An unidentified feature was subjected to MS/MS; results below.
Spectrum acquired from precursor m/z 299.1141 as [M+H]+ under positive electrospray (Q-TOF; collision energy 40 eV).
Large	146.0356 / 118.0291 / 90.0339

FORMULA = C15H14N4O3
SMILES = COc1ccc(NC(=O)c2ccc3[nH]nnc3c2)c(OC)c1
